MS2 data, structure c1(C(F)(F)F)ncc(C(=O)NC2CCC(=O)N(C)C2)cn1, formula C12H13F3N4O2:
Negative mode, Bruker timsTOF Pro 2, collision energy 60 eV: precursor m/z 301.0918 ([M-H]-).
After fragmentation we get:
{68.995, 12} "CF3-", {77.014, 7} "C4HN2-", {127.011, 3} "C5HF2N2-", {147.017, 100} "C5H2F3N2-"
